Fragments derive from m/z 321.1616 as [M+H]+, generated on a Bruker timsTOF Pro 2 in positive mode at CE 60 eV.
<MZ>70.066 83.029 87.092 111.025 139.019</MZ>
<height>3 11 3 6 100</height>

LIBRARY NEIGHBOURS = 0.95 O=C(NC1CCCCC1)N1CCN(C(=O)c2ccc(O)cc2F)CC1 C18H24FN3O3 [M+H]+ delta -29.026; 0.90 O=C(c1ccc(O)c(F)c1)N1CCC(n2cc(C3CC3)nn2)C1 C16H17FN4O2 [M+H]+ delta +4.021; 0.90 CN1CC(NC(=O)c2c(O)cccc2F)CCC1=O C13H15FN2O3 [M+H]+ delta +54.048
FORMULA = C17H21FN2O3
FRAGMENTS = 139.019 C7H4FO2+; 111.025 C6H4FO+; 83.029 C5H4F+
GROUPS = amide, phenol, benzene ring, pyrrolidine, aryl fluoride
SMILES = O=C(NC1CCN(C(=O)C2CCCC2)C1)c1ccc(O)cc1F
